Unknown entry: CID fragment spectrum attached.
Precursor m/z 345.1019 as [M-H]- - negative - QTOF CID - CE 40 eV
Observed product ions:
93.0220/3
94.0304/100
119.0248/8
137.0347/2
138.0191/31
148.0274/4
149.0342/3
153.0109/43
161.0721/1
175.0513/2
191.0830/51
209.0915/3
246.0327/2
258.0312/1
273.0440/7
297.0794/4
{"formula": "C18H19ClN2O3", "smiles": "CC1(C)COC(c2cccc(Cl)c2)CN1C(=O)c1cc(O)ccn1"}
